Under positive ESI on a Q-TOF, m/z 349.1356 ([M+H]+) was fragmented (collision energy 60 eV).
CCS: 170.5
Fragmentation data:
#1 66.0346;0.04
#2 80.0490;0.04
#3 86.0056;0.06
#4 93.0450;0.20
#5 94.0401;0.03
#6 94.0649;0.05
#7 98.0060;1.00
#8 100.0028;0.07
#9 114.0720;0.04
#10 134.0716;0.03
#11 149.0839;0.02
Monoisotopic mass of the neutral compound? 348.1281
Which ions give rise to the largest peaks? 114.0720 C6H9FN+; 98.0060 C4H4NS+; 94.0649 C6H8N+; 86.0056 C3H4NS+; 80.0490 C5H6N+; 66.0346 C4H4N+
Any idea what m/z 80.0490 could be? C5H6N+
Which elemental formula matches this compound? C14H17FN8S
Key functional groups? tertiary amine, aniline nitrogen, pyrrolidine, thiazole
Output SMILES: C1C(F)CC(CN(C)c2ccc3nnnn3n2)N1Cc1nccs1
